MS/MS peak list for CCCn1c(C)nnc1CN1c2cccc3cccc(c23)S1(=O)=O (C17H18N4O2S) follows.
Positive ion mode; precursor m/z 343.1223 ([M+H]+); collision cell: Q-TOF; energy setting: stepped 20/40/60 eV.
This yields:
**Tall [30-100%]** 111.0794, 343.1229
**Medium [5-30%]** 96.0558, 97.0636, 98.0713, 124.0873, 127.0547, 138.1029, 154.0655, 301.0754
**Short [0-5%]** 173.0294, 196.0867, 218.0273, 237.1134
